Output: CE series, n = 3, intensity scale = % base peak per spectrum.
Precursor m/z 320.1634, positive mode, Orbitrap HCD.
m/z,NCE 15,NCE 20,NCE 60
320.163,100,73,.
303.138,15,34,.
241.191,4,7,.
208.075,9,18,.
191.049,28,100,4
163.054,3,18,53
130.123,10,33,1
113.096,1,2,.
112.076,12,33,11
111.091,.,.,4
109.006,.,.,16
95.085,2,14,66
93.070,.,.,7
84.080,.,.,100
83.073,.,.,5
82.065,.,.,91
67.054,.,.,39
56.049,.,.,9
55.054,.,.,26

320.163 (C13H26N3O4S+) dominates at low energy and 84.080 (C5H10N+) at high energy.
Question: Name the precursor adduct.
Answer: [M+H]+
Question: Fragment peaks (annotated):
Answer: 303.138 C13H23N2O4S+; 208.075 C6H14N3O3S+; 191.049 C6H11N2O3S+; 163.054 C5H11N2O2S+; 130.123 C7H16NO+; 112.076 C6H10NO+; 109.006 CH5N2O2S+; 95.085 C7H11+
Question: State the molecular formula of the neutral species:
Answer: C13H25N3O4S
Question: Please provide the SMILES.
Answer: C1CN(S(N)(=O)=O)CCC1C(=O)NC1CCC(CO)CC1
